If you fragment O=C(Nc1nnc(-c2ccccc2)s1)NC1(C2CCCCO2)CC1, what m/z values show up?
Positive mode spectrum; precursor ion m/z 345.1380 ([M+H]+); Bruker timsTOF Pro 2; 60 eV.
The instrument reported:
75.002 (304), 77.039 (260, C6H5+), 103.042 (313, C7H5N+), 104.050 (999, C7H6N+), 136.022 (451), 161.017 (177, C8H5N2S+), 178.044 (310, C8H8N3S+), 204.023 (278, C9H6N3OS+)
Ion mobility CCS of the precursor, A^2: 182.6
